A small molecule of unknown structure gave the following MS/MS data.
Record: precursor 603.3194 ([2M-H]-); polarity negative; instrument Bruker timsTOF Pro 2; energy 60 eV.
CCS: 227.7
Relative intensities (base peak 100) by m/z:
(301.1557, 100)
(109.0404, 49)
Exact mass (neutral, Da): 302.1630
Formula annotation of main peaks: 301.1557 C17H21N2O3-, 109.0404 C5H5N2O-
Candidate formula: C17H22N2O3
Calc. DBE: 8
Substructures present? amide; alcohol; pyridine
Canonical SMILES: O=C(CC12CC3CC(CC(O)(C3)C1)C2)Nc1cnccc1O
